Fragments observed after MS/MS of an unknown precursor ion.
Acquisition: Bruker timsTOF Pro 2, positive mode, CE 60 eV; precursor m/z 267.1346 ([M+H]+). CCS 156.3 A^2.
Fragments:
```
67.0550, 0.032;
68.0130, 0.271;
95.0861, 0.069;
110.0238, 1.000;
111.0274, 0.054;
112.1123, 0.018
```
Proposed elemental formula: C13H18N2O4
Write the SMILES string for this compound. Cc1ocnc1C(=O)NC1(C(=O)O)CCC(C)CC1
Can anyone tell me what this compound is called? 4-methyl-1-(5-methyl-1,3-oxazole-4-amido)cyclohexane-1-carboxylic acid
